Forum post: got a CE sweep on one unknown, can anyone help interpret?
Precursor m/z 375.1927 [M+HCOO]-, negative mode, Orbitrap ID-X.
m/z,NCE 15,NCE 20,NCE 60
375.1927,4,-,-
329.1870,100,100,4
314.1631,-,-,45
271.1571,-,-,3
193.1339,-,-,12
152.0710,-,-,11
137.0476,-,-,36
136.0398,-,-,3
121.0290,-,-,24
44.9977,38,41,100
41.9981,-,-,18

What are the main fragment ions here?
329.1870 C19H25N2O3-; 314.1631 C18H22N2O3-; 193.1339 C11H17N2O-; 152.0710 C8H10NO2-; 137.0476 C7H7NO2-; 121.0290 C7H5O2-; 41.9981 CNO-
Write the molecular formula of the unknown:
C19H26N2O3
What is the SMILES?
C1C2CC3CC1CC(NC(=O)NCc1ccc(OC)c(O)c1)(C2)C3
